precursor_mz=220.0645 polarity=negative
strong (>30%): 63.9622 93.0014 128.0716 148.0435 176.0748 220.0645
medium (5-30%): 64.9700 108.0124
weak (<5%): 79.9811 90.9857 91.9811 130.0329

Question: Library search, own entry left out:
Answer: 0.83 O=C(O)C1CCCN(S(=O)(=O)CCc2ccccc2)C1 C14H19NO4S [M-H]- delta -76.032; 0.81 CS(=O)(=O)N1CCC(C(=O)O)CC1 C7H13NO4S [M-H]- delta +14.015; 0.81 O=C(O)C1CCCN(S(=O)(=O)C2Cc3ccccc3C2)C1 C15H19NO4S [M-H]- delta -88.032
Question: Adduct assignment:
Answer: [M-H]-
Question: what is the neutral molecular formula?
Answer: C8H15NO4S
Question: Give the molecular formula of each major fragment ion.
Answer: 176.0748 C7H14NO2S-; 148.0435 C5H10NO2S-; 128.0716 C6H10NO2-; 93.0014 C2H5O2S-; 63.9622 O2S-
Question: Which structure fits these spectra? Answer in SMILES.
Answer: CCS(=O)(=O)N1CCC(C(=O)O)CC1
Question: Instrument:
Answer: Orbitrap ID-X
Question: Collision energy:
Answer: 30% (normalized)
